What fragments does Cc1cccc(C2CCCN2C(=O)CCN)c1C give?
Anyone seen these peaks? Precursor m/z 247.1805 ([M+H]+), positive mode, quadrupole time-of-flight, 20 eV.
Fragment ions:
96.081 (rel. 3) 112.076 (rel. 3) 131.086 (rel. 2) 144.094 (rel. 2) 159.117 (rel. 100) 176.144 (rel. 37) 218.155 (rel. 16) 230.154 (rel. 40) 247.181 (rel. 98)
